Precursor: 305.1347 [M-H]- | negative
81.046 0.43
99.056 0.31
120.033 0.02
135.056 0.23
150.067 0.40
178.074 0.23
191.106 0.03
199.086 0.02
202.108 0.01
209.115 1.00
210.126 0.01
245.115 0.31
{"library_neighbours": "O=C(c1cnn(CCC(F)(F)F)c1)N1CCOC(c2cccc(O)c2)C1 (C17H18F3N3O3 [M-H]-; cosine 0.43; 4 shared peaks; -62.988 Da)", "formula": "C11H17F3N6O", "precursor_ion": "C11H16F3N6O-", "fragments": "245.115 C11H13N6O-; 209.115 C8H13N6O-; 81.046 C4H5N2-", "smiles": "CC(NC(=O)N(C)CCC(F)(F)F)c1nnnn1C1CC1", "instrument": "Bruker timsTOF Pro 2", "collision_energy": "20 eV", "ccs": "164.2"}
